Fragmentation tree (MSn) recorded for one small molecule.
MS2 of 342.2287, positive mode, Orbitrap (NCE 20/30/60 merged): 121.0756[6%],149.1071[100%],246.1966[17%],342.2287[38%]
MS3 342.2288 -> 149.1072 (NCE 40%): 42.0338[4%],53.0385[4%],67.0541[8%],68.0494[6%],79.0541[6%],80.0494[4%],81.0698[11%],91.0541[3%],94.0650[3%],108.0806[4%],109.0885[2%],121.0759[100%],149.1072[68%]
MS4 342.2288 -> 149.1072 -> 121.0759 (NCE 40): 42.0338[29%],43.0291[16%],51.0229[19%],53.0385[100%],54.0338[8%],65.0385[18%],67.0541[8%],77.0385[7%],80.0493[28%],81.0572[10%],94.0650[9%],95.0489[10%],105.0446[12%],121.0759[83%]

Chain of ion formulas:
C19H28N5O+ -(C10H15N3O)-> C9H13N2+ -(C2H4)-> C7H9N2+
Adduct	[M+H]+
Formula	C19H27N5O
Smiles	Cn1nc2c(c1CN1CCC(COc3cnccn3)CC1)CCCC2
